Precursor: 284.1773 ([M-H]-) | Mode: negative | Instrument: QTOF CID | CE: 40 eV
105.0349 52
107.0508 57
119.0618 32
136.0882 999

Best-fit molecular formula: C17H23N3O
Which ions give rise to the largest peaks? 136.0882 C7H10N3-, 119.0618 C7H7N2-, 107.0508 C7H7O-, 105.0349 C7H5O-
Annotated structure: CC(C)n1ncc2c1C(NCc1ccc(O)cc1)CCC2
